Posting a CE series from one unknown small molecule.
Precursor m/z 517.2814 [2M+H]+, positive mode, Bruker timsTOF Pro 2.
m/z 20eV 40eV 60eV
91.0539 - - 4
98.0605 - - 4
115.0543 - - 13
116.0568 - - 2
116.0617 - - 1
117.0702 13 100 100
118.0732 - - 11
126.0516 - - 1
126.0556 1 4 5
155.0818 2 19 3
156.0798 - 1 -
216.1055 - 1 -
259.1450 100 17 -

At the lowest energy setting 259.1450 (C15H19N2O2+) is the base peak; at the highest, 117.0702 (C9H9+) is.
Annotated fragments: 259.1450 C15H19N2O2+; 155.0818 C7H11N2O2+; 117.0702 C9H9+; 115.0543 C9H7+. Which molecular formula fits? C15H18N2O2. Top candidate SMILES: CN1CC(C(=O)NCC=Cc2ccccc2)CC1=O.
